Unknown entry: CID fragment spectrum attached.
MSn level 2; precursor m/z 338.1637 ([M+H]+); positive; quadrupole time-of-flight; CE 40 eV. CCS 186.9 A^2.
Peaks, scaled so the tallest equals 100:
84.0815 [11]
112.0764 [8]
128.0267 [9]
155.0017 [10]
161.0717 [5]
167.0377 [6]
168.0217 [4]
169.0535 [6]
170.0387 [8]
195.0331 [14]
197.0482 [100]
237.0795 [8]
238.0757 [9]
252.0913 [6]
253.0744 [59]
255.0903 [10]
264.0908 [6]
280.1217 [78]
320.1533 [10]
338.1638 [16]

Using [M+H]+, the arithmetic 338.1637 - 1.0073 gives 337.1564 Da for M.
Taking C17H24ClN3O2 from the 39 candidates at 10 ppm (+2.1 ppm error, RDBE 7).
Product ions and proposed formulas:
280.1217 C14H19ClN3O+, loss of C3H6O
253.0744 C12H14ClN2O2+, loss of piperidine (C5H11N)
197.0482 C9H10ClN2O+, loss of C8H15NO
195.0331 C9H8ClN2O+, loss of C8H17NO
84.0815 C5H10N+, loss of C12H15ClN2O2; tetrahydropyridinium (piperidine type)
Top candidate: 4-[3-chloro-5-(piperidine-1-carbonyl)pyridin-2-yl]-2,6-dimethylmorpholine, C17H24ClN3O2, SMILES CC1CN(c2ncc(C(=O)N3CCCCC3)cc2Cl)CC(C)O1
